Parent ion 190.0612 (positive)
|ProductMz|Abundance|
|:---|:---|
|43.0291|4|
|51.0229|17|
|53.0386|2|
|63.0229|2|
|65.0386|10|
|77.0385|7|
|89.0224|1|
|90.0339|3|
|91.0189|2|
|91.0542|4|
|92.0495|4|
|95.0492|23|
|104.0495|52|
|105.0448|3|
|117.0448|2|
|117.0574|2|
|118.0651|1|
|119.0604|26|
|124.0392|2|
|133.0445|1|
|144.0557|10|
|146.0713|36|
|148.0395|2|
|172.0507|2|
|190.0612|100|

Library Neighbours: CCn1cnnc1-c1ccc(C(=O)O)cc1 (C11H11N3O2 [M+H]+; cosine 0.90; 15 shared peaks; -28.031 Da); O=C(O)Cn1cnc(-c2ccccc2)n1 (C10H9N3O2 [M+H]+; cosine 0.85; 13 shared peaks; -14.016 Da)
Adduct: [M+H]+
Neutral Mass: 189.0538
Candidate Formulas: C9H7N3O2 (+0.5 ppm), C6H11ClF3N (+3.8 ppm), C4H10F3N3S (-4.4 ppm)
Formula: C9H7N3O2
Diagnostic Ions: 77.0385 = phenyl
Rdbe: 8
Groups: carboxylic acid; benzene ring
Smiles: O=C(O)c1ccc(-c2ncn[nH]2)cc1
Instrument: Orbitrap ID-X, MSn scans merged into one pseudo-MS2
Collision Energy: stepped or merged NCE 20/40/45/60
